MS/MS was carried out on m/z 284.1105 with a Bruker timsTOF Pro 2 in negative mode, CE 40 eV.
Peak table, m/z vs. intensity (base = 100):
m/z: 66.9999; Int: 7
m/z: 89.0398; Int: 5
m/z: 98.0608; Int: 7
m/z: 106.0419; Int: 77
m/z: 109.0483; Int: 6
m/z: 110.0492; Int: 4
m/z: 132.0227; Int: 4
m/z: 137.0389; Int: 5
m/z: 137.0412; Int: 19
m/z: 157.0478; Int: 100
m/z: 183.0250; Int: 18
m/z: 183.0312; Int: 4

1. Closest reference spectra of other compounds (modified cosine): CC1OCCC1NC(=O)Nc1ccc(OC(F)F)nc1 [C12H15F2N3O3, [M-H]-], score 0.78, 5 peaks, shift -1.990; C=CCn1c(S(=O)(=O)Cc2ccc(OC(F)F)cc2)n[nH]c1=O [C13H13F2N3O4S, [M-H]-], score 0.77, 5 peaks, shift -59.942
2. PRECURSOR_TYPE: [M-H]-
3. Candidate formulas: C14H17F2NO3 (+0.4 ppm), C9H23N3O3S2 (-1.1 ppm), C10H24NO4PS (+4.9 ppm), C12H17ClFN5 (+7.5 ppm); 26 CHNOPSFCl formulas within 10 ppm
4. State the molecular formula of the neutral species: C14H17F2NO3
5. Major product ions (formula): 157.0478 C8H7F2O-, 137.0412 C8H6FO-, 106.0419 C7H6O-, 98.0608 C5H8NO-, 89.0398 C7H5-, 66.9999 CHF2O-
6. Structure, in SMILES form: C1CC(O)(CNC(=O)Cc2ccc(OC(F)F)cc2)C1
7. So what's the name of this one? 2-[4-(difluoromethoxy)phenyl]-N-[(1-hydroxycyclobutyl)methyl]acetamide
